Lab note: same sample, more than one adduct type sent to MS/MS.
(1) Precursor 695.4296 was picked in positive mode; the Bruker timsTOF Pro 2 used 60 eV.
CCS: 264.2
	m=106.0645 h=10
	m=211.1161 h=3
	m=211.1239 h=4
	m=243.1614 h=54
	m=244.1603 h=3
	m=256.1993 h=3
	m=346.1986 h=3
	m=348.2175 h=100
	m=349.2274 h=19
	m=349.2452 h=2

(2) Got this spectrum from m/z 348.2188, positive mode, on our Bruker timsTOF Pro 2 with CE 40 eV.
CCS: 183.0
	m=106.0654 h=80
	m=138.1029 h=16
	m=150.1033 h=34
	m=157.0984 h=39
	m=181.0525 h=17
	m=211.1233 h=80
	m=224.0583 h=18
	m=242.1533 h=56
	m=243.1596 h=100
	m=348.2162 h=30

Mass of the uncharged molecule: 347.2112 from 695.4296 as [2M+H]+; 347.2115 from 348.2188 as [M+H]+.
Top-ranked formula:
C21H25N5
Assign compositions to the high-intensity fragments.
from the [2M+H]+ precursor, 348.2175 C21H26N5+, 243.1614 C14H19N4+, 211.1239 C14H15N2+, 106.0645 C7H8N+
2D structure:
c1cc(NCc2cnccc2C)ccc1Cc1nnc2n1CCCCC2
Name:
N-[(4-methylpyridin-3-yl)methyl]-4-({5H,6H,7H,8H,9H-[1,2,4]triazolo[4,3-a]azepin-3-yl}methyl)aniline
